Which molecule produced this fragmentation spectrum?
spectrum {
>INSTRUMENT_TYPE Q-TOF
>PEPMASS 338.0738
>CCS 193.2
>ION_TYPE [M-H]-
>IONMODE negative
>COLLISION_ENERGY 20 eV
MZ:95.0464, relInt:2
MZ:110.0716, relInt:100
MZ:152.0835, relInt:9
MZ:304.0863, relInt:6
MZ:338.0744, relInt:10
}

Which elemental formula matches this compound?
C15H18ClN3O2S
Resolved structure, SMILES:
COc1ccc(CSCC(=O)Nc2cc(C)nn2C)cc1Cl
Name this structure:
2-{[(3-chloro-4-methoxyphenyl)methyl]sulfanyl}-N-(1,3-dimethyl-1H-pyrazol-5-yl)acetamide
